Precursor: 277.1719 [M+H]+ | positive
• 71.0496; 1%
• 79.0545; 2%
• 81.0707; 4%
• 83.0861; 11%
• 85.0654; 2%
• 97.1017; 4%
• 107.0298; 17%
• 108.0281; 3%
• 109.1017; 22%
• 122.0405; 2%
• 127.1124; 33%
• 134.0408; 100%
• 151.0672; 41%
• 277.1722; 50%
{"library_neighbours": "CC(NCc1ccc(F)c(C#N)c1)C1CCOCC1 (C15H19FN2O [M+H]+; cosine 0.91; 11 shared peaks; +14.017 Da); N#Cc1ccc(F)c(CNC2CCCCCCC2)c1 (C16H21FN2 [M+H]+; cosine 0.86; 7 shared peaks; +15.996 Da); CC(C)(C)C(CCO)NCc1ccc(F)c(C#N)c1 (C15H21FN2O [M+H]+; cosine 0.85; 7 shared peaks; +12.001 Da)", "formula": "C16H21FN2O", "fragments": "151.0672 C8H8FN2+; 134.0408 C8H5FN+; 127.1124 C8H15O+; 109.1017 C8H13+; 107.0298 C7H4F+; 97.1017 C7H13+; 83.0861 C6H11+; 81.0707 C6H9+", "smiles": "CC(CC1CCOCC1)NCc1cc(C#N)ccc1F", "instrument": "Bruker timsTOF Pro 2", "collision_energy": "stepped 20/40/60 eV", "ccs": "166.7"}
